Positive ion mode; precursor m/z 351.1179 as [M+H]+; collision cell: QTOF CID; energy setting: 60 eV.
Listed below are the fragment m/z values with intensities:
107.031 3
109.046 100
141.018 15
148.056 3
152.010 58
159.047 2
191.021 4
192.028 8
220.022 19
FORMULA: C17H19FN2O3S
GROUPS: amide; methoxy; benzene ring; pyrrolidine; thiazole; aryl fluoride
SMILES: COC1CN(C(=O)c2csc(Cc3ccc(F)cc3)n2)CC1OC
